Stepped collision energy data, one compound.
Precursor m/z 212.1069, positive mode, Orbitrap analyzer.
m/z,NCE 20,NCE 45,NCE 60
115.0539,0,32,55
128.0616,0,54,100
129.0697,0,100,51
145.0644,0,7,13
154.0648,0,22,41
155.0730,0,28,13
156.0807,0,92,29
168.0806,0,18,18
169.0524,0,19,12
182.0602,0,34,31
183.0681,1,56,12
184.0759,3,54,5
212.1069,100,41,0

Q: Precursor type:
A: [M+H-H2O]+
Q: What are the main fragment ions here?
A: 184.0759 C12H10NO+, 183.0681 C12H9NO+, 182.0602 C12H8NO+, 169.0524 C11H7NO+, 168.0806 C12H10N+, 156.0807 C11H10N+, 155.0730 C11H9N+, 154.0648 C11H8N+
Q: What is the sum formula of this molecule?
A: C14H15NO2
Q: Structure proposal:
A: c1ccccc1-c1cn(CC)c(C)c1C(=O)O
